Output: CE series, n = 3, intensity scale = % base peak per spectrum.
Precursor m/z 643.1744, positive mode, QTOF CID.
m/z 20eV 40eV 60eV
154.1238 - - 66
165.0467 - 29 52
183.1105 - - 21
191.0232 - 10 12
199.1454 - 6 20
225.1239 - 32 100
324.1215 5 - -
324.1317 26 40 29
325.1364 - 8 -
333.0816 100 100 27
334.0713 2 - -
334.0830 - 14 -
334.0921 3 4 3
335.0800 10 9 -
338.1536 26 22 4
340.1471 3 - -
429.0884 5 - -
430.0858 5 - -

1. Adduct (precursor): [2M+Na]+
2. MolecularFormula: C13H18N4OS2
3. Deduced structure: Cc1csc(C(C)NC(=O)NC(C)c2nc(C)cs2)n1
